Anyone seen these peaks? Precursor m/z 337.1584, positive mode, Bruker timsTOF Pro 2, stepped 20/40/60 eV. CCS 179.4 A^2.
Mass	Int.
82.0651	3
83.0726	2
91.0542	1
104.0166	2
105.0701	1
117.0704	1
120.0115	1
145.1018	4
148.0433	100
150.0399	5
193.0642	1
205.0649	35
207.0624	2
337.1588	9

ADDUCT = [M+H]+
FORMULA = C17H24N2O3S
GROUPS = amide, sulfone, tertiary amine, benzene ring
NAME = 4-[2-(3,3-dimethyl-2-phenylazetidin-1-yl)-2-oxoethyl]-1lambda6-thiomorpholine-1,1-dione
SMILES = C1CS(=O)(=O)CCN1CC(=O)N1CC(C)(C)C1c1ccccc1
